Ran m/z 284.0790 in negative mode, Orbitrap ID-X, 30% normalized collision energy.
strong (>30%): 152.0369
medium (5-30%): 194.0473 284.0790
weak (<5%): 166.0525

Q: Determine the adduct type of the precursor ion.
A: [M-H]-
Q: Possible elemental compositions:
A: C10H15ClF3N3O (+2.5 ppm), C7H17Cl2N7O (-3.1 ppm), C10H12FN5O4 (-3.7 ppm), C8H11F4N5O2 (+4.9 ppm); 15 CHNOPSFCl formulas within 5 ppm
Q: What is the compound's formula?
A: C10H12FN5O4
Q: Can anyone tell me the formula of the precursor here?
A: C10H11FN5O4-
Q: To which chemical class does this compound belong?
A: Purine nucleosides
Q: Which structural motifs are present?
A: alcohol; imidazole; pyrimidine; aryl fluoride
Q: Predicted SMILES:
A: Nc1nc(F)nc2c1ncn2C1OC(CO)C(O)C1O
Q: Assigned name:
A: Fludarabine
